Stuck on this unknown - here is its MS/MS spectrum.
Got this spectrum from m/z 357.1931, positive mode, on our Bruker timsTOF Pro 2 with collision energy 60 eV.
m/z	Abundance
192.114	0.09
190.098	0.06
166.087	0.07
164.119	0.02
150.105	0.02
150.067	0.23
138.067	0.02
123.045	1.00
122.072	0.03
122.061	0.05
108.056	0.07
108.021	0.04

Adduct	[M+H]+
Precursor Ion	C19H25N4O3+
Formula	C19H24N4O3
Smiles	CCc1ccc(C(=O)N2CCOC(c3ccnc(N4CCCC4)n3)C2)o1
